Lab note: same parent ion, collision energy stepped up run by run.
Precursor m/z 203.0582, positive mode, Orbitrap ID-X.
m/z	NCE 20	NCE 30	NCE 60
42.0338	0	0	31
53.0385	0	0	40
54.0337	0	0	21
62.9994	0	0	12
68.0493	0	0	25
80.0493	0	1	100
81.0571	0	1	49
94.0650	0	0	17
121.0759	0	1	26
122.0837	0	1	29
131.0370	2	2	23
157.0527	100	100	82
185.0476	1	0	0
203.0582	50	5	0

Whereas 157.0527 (C7H10ClN2+) is the most intense fragment under gentle conditions, 80.0493 (C5H6N+) prevails under harsh ones.
adduct: [M+H]+
fragments: 157.0527 C7H10ClN2+, 131.0370 C5H8ClN2+, 122.0837 C7H10N2+, 121.0759 C7H9N2+, 80.0493 C5H6N+
formula: C8H11ClN2O2
smiles: Cc1nn(C(C)C(=O)O)c(C)c1Cl
